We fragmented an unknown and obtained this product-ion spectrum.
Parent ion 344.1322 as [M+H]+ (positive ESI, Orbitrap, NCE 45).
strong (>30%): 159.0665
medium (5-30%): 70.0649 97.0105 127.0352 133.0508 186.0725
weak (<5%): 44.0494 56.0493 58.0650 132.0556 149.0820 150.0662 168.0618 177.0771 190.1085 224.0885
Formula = C17H15F2N5O
Smiles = CN(C(=O)Cc1ccc(F)cc1F)C1CN(c2nccnc2C#N)C1
